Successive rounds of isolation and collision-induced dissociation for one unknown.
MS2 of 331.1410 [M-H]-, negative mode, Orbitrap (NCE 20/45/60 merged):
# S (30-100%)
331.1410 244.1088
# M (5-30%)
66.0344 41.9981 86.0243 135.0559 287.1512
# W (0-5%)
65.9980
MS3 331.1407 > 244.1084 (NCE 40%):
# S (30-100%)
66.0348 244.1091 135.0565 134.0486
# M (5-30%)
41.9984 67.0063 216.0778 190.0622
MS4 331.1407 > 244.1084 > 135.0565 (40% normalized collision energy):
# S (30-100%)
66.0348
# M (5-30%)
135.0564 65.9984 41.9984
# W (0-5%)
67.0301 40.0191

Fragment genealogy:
C16H19N4O4- -(C3H5NO2)-> C13H14N3O2- -(C6H7NO)-> C7H7N2O-
{"formula": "C16H20N4O4", "smiles": "O=C(c1cc(=O)[nH]c(C2CC2)n1)N1CCC(N2CCOC2=O)CC1"}
